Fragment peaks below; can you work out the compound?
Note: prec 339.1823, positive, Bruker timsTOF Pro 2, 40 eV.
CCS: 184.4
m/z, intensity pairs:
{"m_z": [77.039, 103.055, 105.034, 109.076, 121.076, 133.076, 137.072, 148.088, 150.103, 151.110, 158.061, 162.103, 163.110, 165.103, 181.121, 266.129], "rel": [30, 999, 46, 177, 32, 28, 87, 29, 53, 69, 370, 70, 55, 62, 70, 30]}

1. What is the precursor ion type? [M+H]+
2. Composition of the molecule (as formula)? C19H22N4O2
3. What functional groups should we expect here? secondary amine, benzene ring, pyrazole
4. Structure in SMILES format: Cc1nn(C)cc1C1OCCC1NCc1ncc(-c2ccccc2)o1
